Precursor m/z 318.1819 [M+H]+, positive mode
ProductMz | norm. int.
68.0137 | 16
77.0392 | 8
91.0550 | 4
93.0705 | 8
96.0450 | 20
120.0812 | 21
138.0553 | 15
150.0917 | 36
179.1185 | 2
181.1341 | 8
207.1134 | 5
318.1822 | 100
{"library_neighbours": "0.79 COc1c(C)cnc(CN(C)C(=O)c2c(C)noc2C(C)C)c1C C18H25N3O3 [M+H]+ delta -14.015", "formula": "C17H23N3O3", "fragments": "150.0917 C9H12NO+, 120.0812 C8H10N+, 96.0450 C5H6NO+", "groups": "amide, methoxy, pyridine", "smiles": "COc1c(C)cnc(CN(C)C(=O)c2c(CC)noc2C)c1C", "name": "3-ethyl-N-[(4-methoxy-3,5-dimethylpyridin-2-yl)methyl]-N,5-dimethyl-1,2-oxazole-4-carboxamide", "instrument": "Bruker timsTOF Pro 2", "collision_energy": "stepped 20/40/60 eV", "ccs": "178.0"}
